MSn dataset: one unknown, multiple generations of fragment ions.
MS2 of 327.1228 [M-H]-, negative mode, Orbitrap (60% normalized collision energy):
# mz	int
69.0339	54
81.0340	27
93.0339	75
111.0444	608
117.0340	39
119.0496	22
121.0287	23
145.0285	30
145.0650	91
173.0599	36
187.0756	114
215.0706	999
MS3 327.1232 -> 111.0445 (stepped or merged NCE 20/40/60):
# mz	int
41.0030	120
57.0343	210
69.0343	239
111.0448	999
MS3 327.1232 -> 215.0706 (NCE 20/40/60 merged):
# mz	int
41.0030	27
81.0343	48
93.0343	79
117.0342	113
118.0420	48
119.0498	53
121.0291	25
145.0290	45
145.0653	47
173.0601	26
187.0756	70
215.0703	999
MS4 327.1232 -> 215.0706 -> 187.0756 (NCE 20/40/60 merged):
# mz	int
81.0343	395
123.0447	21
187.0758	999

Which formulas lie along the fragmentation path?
C19H19O5- -(C13H12O3)-> C6H7O2-
C19H19O5- -(C6H8O2)-> C13H11O3- -(CO)-> C12H11O2-
Q: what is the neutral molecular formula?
C19H20O5
Proposed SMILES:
O=C1CCCC(O)=C1C(C1=C(O)CCCC1=O)c1ccc(O)cc1
